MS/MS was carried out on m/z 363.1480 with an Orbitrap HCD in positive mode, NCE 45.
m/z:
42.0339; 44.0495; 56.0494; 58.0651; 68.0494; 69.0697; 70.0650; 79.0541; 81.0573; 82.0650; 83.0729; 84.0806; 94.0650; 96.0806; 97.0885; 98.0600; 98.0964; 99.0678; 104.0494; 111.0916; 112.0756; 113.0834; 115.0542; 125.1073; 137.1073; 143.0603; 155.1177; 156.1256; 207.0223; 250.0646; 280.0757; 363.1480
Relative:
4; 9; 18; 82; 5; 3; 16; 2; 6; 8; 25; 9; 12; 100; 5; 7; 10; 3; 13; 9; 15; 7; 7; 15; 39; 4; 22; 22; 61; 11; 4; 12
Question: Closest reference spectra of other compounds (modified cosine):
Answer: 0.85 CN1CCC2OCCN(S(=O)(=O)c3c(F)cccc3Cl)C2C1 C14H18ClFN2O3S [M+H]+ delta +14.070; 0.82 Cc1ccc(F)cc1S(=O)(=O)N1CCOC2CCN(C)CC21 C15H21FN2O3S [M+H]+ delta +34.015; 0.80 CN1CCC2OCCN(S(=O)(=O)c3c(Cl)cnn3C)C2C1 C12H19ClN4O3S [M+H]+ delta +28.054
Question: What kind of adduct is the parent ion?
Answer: [M+H]+
Question: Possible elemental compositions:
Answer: C12H23ClN8OS (+0.9 ppm), C17H22N4O3S (-1.5 ppm), C9H24ClFN8O2S (-2.3 ppm); 47 CHNOPSFCl formulas within 5 ppm
Question: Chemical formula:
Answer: C17H22N4O3S
Question: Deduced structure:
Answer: CN1CCC2OCCN(S(=O)(=O)c3cnn(-c4ccccc4)c3)C2C1
